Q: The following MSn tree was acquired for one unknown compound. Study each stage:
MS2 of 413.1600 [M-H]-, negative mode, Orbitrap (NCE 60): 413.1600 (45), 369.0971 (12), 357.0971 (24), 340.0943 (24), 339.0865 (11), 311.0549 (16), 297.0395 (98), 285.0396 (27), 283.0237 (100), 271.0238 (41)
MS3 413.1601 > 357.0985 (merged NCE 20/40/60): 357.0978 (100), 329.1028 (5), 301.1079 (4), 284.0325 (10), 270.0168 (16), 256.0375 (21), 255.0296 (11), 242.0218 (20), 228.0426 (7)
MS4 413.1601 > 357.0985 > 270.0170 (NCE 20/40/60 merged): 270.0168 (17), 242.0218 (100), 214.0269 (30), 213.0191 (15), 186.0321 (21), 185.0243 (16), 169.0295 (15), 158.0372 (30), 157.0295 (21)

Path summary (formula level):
C23H25O7- -(C4H8)-> C19H17O7- -(C5H11O)-> C14H6O6-
Formula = C23H26O7
Np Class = Shikimates and Phenylpropanoids; Xanthones; Plant xanthones
Smiles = CC(C)=CCc1c(O)cc2oc3cc(O)c(O)c(CCC(C)(C)O)c3c(=O)c2c1O
Name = Garcinone C
Main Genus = Garcinia
